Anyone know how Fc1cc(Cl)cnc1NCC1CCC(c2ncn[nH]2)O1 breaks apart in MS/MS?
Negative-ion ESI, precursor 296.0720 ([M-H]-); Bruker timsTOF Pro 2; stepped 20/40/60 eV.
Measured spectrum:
abundant (>30%): [108.0559, 296.0718]
less abundant (5-30%): [144.9971, 258.0550, 276.0654]
low abundance (<5%): [187.0077, 220.0402, 232.0404]
